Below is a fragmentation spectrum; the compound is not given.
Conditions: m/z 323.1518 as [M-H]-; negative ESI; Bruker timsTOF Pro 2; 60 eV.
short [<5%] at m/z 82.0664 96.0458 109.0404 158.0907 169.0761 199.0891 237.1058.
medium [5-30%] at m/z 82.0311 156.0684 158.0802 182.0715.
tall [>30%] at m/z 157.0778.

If [M-H]- is correct, the neutral compound is 323.1518 + 1.0073 = 324.1591 Da.
With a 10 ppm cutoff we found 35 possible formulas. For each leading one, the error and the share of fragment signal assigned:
C9H22FN8O2P +1.0 ppm, 99%
C18H20N4O2 +1.4 ppm, 99%
C15H21FN4O3 -2.1 ppm, 96%
C11H17FN10O +6.1 ppm, 100%
Coverage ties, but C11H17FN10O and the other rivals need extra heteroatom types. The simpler C18H20N4O2 is right (+1.4 ppm; RDBE 11).
Major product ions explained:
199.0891 C12H11N2O-, loss of C6H8N2O
182.0715 C11H8N3-, loss of C7H11NO2
157.0778 C10H9N2-, loss of C8H10N2O2
156.0684 C10H8N2-, loss of C8H11N2O2
82.0311 C4H4NO-, loss of C14H15N3O
Fragment-to-structure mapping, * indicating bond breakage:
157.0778 *c1nc(-c2ccccc2)[nH]c1C
156.0684 *c1nc(-c2ccccc2)[nH]c1C
82.0311 *C1CCC(=O)N1*
The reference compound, Cc1[nH]c(-c2ccccc2)nc1C(=O)N1CCN2C(=O)CCC2C1, has the formula C18H20N4O2.
